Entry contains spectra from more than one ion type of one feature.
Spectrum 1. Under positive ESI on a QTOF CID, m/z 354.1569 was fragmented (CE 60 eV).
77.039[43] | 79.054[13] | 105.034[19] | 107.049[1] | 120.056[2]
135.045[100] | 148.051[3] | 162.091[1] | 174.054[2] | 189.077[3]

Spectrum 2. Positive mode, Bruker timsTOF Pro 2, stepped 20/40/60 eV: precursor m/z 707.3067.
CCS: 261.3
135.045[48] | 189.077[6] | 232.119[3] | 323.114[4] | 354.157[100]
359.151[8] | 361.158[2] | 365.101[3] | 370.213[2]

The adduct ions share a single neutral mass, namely 353.1496 from 354.1569 as [M+H]+; 353.1497 from 707.3067 as [2M+H]+.
{"formula": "C18H19N5O3", "fragments": "from the [M+H]+ precursor, 135.045 C8H7O2+, 105.034 C7H5O+, 79.054 C6H7+, 77.039 C6H5+", "smiles": "CN(Cc1ccc2c(c1)OCO2)C(=O)c1cn(C)nc1-c1cnn(C)c1"}
